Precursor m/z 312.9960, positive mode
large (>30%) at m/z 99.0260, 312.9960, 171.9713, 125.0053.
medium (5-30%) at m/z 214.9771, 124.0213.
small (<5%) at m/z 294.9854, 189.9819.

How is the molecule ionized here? [M+H]+. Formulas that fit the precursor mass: C12H10ClN2O2PS (-0.6 ppm), C13H10Cl2N2OS (-1.2 ppm), C14H5ClN4OS (+4.7 ppm); 41 CHNOPSFCl formulas within 5 ppm. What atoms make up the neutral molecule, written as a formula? C13H10Cl2N2OS. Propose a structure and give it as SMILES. c1(C=NNC(=O)c2sccc2C)c(Cl)cccc1Cl. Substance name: N'-(2,6-dichlorobenzylidene)-3-methyl-2-thiophenecarbohydrazide. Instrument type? Orbitrap ID-X. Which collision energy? 20% (normalized).
